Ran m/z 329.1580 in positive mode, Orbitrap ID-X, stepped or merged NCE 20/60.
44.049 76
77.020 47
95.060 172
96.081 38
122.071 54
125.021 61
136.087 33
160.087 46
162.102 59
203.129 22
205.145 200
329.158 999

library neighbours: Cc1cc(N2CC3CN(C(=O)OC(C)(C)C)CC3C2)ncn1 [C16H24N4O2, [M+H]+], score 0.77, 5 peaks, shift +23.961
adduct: [M+H]+
neutral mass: 328.1511
formula: C15H19F3N4O
fragments: 205.145 C11H17N4+, 162.102 C9H12N3+, 125.021 C4H4F3O+, 95.060 C5H7N2+, 44.049 C2H6N+
smiles: Cc1cc(N2CC3CN(C(=O)CCC(F)(F)F)CC3C2)ncn1
